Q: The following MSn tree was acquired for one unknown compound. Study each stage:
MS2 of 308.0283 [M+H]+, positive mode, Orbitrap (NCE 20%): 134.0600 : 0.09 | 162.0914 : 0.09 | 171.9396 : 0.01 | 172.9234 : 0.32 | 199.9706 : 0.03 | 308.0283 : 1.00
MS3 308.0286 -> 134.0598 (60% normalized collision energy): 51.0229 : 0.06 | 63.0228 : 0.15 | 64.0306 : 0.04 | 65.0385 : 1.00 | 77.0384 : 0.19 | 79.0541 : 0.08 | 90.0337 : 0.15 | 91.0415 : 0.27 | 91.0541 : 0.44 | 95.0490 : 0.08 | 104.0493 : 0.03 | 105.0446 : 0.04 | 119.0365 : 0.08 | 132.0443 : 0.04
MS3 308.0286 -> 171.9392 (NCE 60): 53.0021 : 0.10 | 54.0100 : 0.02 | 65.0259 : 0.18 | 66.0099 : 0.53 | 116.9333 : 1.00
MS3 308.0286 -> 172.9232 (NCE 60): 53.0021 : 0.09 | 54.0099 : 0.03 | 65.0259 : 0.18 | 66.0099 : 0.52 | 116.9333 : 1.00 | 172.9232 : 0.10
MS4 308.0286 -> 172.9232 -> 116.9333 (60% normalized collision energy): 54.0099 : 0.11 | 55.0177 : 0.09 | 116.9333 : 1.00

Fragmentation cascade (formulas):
C14H15BrNO2+ -(C6H7BrO)-> C8H8NO+
C14H15BrNO2+ -(C9H12O)-> C5H3BrNO+
C14H15BrNO2+ -(C9H13N)-> C5H2BrO2+ -(C2O2)-> C3H2Br+
From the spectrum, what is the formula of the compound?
C14H14BrNO2
Q: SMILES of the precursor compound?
CCN(C(=O)c1ccc(Br)o1)c1cccc(C)c1
Name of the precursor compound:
5-bromo-N-ethyl-N-(3-methylphenyl)-2-furamide
